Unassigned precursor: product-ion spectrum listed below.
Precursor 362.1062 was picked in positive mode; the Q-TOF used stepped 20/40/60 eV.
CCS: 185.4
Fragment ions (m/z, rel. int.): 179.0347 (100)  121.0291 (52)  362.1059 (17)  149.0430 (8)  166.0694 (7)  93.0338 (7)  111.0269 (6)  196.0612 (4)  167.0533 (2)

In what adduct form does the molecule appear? [M+H]+
Q: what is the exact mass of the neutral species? 361.0984
Molecular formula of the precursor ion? C18H20NO5S+
Interpreted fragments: 196.0612 C9H10NO4+; 179.0347 C9H7O4+; 166.0694 C9H12NS+; 149.0430 C9H9S+; 121.0291 C7H5O2+; 111.0269 C6H7S+; 93.0338 C6H5O+
Suggest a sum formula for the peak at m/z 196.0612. C9H10NO4+
What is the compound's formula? C18H19NO5S
Proposed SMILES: CC1(CNC(=O)c2ccc(OCC(=O)O)cc2)OCCc2sccc21
